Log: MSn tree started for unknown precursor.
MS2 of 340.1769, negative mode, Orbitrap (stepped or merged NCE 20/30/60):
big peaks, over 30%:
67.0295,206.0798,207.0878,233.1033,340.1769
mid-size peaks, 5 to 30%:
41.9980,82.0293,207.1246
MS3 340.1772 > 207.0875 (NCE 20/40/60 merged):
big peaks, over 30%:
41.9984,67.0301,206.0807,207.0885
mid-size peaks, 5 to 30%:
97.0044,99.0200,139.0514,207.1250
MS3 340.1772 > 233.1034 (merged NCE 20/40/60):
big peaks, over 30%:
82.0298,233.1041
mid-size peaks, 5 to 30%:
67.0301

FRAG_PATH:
C18H22N5O2- -(C9H11N)-> C9H11N4O2-
C18H22N5O2- -(C7H9N)-> C11H13N4O2-
Q: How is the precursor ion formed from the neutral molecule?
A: [M-H]-
Q: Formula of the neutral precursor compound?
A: C18H23N5O2
Q: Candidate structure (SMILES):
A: Cc1ccc(N2CCN(CC(=O)NCCCn3ccnc3)C2=O)cc1
